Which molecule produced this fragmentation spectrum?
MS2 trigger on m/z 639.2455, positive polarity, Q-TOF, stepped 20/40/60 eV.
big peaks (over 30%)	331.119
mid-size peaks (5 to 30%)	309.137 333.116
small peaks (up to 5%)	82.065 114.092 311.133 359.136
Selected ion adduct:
[2M+Na]+
Proposed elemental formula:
C16H21ClN2O2
Molecular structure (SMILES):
COC1CC(C(=O)NC2(c3cccc(Cl)c3)CC2)N(C)C1
